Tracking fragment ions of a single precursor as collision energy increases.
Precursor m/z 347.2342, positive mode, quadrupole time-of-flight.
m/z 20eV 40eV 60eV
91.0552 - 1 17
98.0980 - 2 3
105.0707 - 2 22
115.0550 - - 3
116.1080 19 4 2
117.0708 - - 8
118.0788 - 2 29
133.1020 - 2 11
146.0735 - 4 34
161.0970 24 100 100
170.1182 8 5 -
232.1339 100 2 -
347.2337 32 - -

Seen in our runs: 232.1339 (C14H18NO2+) tops the low-energy scan, 161.0970 (C11H13O+) tops the high-energy scan.
Adduct	[M+H]+
Formula	C20H30N2O3
Name	4-tert-butyl-N-[3-(2,6-dimethylmorpholin-4-yl)-3-oxopropyl]benzamide
Smiles	CC1CN(C(=O)CCNC(=O)c2ccc(C(C)(C)C)cc2)CC(C)O1
